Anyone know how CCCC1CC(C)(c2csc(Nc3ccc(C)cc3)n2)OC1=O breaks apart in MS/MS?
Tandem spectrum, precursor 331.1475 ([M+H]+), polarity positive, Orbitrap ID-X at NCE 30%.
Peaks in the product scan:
**S (above 30% of base peak)** 285.1422 [C17H21N2S+] / 313.1371 [C18H21N2OS+]
**M (5-30%)** 108.0807 [C7H10N+] / 136.1121 / 331.1475 [C18H23N2O2S+]
**W (below 5%)** 91.0542 [C7H7+] / 270.0827 [C15H14N2OS+]
